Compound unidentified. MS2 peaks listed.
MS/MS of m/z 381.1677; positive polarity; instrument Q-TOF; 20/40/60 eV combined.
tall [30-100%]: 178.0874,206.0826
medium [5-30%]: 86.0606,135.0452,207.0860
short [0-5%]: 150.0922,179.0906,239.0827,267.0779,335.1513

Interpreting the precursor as [M+H]+ gives M = 381.1677 - 1.0073, i.e. 380.1604 Da.
We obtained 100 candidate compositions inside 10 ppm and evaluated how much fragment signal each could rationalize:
C14H23F3N6OS -0.5 ppm, 100%
C16H21FN6O4 -1.1 ppm, 100%
C19H20N6O3 +1.9 ppm, 100%
C17H25N4O4P -2.4 ppm, 100%
C18H25ClN4O3 -2.9 ppm, 100%
Coverage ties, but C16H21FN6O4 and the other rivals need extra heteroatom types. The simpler C19H20N6O3 is right (+1.9 ppm; RDBE 13).
With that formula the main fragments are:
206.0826 C11H12NO3+, loss of C8H9N5
178.0874 C10H12NO2+, loss of C9H9N5O
135.0452 C8H7O2+, loss of C11H14N6O
86.0606 C4H8NO+, loss of C15H13N5O2
Cleavage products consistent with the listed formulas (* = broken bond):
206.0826 *C(=O)c1ccccc1OCC(=O)N(C)C
178.0874 *c1ccccc1OCC(=O)N(C)C
86.0606 *CC(=O)N(C)C
Everything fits 2-[(dimethylcarbamoyl)methoxy]-N-[3-(5-methyl-1H-1,2,3,4-tetrazol-1-yl)phenyl]benzamide, C19H20N6O3, SMILES Cc1nnnn1-c1cccc(NC(=O)c2ccccc2OCC(=O)N(C)C)c1.
